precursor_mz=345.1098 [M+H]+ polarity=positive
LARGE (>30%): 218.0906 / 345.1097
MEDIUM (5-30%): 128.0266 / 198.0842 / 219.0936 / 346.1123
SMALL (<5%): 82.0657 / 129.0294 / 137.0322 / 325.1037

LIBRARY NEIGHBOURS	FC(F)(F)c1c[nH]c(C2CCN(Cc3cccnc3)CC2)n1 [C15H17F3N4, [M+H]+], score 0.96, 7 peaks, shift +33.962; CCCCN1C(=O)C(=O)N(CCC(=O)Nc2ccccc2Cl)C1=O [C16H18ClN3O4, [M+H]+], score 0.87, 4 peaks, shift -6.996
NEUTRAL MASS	344.1016
FORMULA	C15H16ClF3N4
FRAGMENTS	218.0906 C9H11F3N3+; 198.0842 C9H10F2N3+; 128.0266 C6H7ClN+
SMILES	C1CC(c2ncc(C(F)(F)F)[nH]2)CCN1Cc1cncc(Cl)c1
NAME	3-chloro-5-({4-[5-(trifluoromethyl)-1H-imidazol-2-yl]piperidin-1-yl}methyl)pyridine
INSTRUMENT	Bruker timsTOF Pro 2
COLLISION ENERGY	20 eV
CCS	173.8
